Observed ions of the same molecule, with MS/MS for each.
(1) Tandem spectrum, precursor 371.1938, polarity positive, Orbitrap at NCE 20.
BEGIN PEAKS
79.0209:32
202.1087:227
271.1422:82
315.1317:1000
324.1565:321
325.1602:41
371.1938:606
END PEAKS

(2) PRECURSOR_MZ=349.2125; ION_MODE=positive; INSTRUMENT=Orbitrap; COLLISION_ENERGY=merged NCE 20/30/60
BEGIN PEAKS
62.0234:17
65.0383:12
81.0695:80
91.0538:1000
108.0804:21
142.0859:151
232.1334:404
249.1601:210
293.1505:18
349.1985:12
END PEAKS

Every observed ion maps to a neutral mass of 348.2046 from 371.1938 as [M+Na]+; 348.2052 from 349.2125 as [M+H]+.
Formula	C19H28N2O4
Fragments	from the [M+Na]+ precursor, 315.1317 C15H20N2NaO4+, 271.1422 C14H20N2NaO2+
Smiles	CC(C)(C)OC(=O)NC1CCCC(NC(=O)OCc2ccccc2)C1
